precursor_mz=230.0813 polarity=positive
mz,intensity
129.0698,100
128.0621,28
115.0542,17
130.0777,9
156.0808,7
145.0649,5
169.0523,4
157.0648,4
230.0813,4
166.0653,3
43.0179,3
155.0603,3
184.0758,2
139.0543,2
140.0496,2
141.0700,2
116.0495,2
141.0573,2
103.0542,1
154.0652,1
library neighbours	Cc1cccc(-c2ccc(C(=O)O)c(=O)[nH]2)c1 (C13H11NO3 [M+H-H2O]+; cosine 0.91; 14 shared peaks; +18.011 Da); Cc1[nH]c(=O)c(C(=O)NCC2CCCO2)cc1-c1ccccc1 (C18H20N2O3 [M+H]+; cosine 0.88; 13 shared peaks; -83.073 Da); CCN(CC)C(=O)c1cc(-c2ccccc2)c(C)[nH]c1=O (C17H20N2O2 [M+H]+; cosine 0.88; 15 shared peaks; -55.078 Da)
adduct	[M+H]+
candidate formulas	C13H11NO3 (+0.6 ppm), C6H11N7OS (-2.4 ppm), C8H12ClN5O (+4.3 ppm); 9 CHNOPSFCl formulas within 5 ppm
formula	C13H11NO3
fragments	169.0523 C11H7NO+; 166.0653 C12H8N+; 156.0808 C11H10N+
smiles	Cc1[nH]c(=O)c(C(=O)O)cc1-c1ccccc1
instrument	Orbitrap ID-X
collision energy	NCE 60
